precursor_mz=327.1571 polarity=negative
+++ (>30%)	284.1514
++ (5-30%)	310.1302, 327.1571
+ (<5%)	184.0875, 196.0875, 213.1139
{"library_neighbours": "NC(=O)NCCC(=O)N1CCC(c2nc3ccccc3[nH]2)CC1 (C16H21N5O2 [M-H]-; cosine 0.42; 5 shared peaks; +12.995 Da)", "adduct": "[M-H]-", "formula": "C16H20N6O2", "groups": "amide, urea, benzene ring, pyrrolidine", "smiles": "CC(NC(N)=O)C(=O)N1CCCC1c1nc(-c2ccccc2)n[nH]1", "instrument": "Bruker timsTOF Pro 2", "collision_energy": "20 eV", "ccs": "180.6"}
